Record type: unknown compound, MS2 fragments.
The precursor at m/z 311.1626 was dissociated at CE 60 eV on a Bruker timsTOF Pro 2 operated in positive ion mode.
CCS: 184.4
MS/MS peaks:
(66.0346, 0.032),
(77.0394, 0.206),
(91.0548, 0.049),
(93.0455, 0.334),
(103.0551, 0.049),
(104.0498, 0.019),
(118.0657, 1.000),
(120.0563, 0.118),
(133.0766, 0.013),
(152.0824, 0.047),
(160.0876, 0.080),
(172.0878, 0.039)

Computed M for [M+H]+: 311.1626 - 1.0073 = 310.1553
Of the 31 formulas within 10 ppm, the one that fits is C16H18N6O (+3.6 ppm, RDBE 11).
Subformula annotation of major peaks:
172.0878 C10H10N3+, loss of C6H9N3O
160.0876 C9H10N3+, loss of C7H9N3O
152.0824 C7H10N3O+, loss of C9H9N3
120.0563 C6H6N3+, loss of C10H13N3O
93.0455 C5H5N2+, loss of C11H14N4O
77.0394 C6H5+, loss of C10H14N6O; phenyl
Fragment-to-structure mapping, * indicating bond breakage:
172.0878 *Cc1nnc(-c2ccccc2)n1C
160.0876 *c1nnc(-c2ccccc2)n1C
152.0824 *CNc1ccnc(COC)n1
120.0563 *CNc1ccnc(C*)n1
Pretty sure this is 2-(methoxymethyl)-N-[(4-methyl-5-phenyl-4H-1,2,4-triazol-3-yl)methyl]pyrimidin-4-amine, C16H18N6O, SMILES COCc1nccc(NCc2nnc(-c3ccccc3)n2C)n1.
